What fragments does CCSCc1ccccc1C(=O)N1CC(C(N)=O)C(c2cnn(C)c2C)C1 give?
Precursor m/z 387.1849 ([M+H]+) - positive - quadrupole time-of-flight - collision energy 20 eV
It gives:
179.0530|100,151.0215|9,181.0499|6
Collision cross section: 194.1
